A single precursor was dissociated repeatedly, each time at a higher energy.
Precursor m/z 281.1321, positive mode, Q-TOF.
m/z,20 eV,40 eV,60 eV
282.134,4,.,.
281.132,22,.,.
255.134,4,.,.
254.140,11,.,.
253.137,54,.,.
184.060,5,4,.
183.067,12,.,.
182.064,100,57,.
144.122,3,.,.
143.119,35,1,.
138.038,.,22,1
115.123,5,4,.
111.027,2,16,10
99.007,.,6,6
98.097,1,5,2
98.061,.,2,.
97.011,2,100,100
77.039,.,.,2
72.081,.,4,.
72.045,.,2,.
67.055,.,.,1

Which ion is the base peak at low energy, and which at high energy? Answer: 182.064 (C9H12NOS+) and 97.011 (C5H5S+), respectively.
Question: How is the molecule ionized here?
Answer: [M+H]+
Question: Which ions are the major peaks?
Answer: 253.137 C13H21N2OS+; 182.064 C9H12NOS+; 143.119 C7H15N2O+; 138.038 C7H8NS+; 111.027 C6H7S+; 97.011 C5H5S+
Question: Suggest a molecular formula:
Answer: C14H20N2O2S
Question: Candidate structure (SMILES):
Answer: CC(C)C1C(=O)NCCN1C(=O)CCc1ccsc1
